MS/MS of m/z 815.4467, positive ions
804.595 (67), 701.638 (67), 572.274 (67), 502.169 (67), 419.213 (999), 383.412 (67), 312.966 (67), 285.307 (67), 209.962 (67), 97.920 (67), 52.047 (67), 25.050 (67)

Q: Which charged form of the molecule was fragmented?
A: [2M+Na]+
Q: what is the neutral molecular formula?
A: C21H28N6O2
Q: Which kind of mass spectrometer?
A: Bruker timsTOF Pro 2
Q: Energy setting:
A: 20 eV
Q: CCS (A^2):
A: 280.5
